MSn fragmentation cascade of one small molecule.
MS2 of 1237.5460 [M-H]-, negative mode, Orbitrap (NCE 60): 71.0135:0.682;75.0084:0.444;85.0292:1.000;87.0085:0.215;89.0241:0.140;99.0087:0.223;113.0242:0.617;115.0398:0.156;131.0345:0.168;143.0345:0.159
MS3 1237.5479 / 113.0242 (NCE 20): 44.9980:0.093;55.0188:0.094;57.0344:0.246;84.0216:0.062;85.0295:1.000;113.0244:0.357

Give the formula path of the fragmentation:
C57H89O29-, minus C52H84O26 gives C5H5O3-
Formula: C57H90O29
Class: Prenol lipids / Terpene glycosides
Smiles: CC1OC(OC2C(OC(=O)C34CCC(C)(C)CC3C3=CCC5C6(C)CC(O)C(OC7OC(C(=O)O)C(O)C(O)C7O)C(C)(CO)C6C(O)CC5(C)C3(C)CC4O)OC(CO)C2O)C(O)C(O)C1OC1OCC(O)C(OC2OCC(O)(CO)C2O)C1O
